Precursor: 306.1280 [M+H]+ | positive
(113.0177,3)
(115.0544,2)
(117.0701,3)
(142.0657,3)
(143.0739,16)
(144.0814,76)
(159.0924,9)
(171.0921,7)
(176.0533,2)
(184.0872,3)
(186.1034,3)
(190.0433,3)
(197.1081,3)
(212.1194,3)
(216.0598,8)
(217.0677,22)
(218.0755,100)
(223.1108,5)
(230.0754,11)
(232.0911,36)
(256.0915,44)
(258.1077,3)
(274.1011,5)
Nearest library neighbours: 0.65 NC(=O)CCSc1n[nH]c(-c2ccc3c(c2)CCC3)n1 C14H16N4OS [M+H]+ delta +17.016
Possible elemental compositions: C20H16FNO (-2.8 ppm), C15H19N3O2S (+3.0 ppm), C9H22Cl2FN5O (+7.1 ppm), C12H23N3O2S2 (-8.0 ppm); 41 CHNOPSFCl formulas within 10 ppm
Predicted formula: C15H19N3O2S
What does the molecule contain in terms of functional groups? alcohol, methoxy, thioether, benzene ring
What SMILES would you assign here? c1cc2c(cc1-c1nc(SCC(O)COC)n[nH]1)CCC2
Exam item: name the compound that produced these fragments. (2R)-1-{[5-(2,3-dihydro-1H-inden-5-yl)-1H-1,2,4-triazol-3-yl]sulfanyl}-3-methoxypropan-2-ol
Instrument: Bruker timsTOF Pro 2
Which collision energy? 40 eV
CCS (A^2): 175.0
